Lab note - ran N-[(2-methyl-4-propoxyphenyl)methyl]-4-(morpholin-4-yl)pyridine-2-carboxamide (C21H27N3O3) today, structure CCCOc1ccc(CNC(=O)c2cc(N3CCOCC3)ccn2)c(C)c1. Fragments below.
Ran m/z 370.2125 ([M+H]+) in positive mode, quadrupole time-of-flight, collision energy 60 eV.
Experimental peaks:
strong (>30%): 121.065
medium (5-30%): 77.039 91.055
weak (<5%): 93.071 103.055 163.087
